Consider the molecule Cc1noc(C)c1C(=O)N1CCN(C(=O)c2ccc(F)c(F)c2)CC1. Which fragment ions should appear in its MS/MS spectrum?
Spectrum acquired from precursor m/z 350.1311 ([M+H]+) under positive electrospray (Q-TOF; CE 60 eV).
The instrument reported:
>30% | 82.0291 113.0202 141.0149
5-30% | 141.0261
<5% | 124.0402
